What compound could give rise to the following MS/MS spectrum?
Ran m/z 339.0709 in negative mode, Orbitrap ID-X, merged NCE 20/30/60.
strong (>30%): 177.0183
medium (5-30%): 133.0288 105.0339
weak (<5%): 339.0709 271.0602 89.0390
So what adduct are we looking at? [M-H]-
Formula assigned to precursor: C15H15O9-
Identify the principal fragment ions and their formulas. 271.0602 C15H11O5-; 177.0183 C9H5O4-; 133.0288 C8H5O2-
Which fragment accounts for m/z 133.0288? C8H5O2-
Which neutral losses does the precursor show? C6H10O5 (an anhydrohexose) to 177.0183
Elemental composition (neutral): C15H16O9
Biosynthesis-based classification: Shikimates and Phenylpropanoids > Coumarins
Translate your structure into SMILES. O=c1ccc2cc(O)c(OC3OC(CO)C(O)C(O)C3O)cc2o1
Common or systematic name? Cichoriin
